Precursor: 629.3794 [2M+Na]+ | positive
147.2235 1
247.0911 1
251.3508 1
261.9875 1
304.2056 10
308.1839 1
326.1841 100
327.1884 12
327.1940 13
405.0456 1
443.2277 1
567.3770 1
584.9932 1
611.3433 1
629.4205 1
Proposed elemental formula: C17H25N3O2. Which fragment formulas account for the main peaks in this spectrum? 326.1841 C17H25N3NaO2+. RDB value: 7. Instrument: Bruker timsTOF Pro 2. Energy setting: 60 eV. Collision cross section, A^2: 255.6.
